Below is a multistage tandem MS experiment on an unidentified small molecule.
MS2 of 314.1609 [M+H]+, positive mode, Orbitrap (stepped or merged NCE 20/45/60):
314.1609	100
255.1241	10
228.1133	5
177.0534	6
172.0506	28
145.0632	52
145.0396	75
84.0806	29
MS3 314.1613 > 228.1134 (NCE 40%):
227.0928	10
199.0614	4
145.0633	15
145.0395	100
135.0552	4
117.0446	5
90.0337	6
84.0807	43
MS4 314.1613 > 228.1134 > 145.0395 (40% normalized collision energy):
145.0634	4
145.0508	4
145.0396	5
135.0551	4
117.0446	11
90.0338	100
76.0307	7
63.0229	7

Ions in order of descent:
C16H20N5O2+ -(C3H6N2O)-> C13H14N3O+
Q: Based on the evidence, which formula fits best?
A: C16H19N5O2
Q: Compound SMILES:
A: CNC(=O)C1CCCCN1C(=O)c1ccc(-n2cnnc2)cc1
